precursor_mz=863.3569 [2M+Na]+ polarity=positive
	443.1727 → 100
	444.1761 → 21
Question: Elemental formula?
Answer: C20H28N4O4S
Question: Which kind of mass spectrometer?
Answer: Bruker timsTOF Pro 2
Question: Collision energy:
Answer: 20 eV
Question: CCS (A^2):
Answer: 282.9
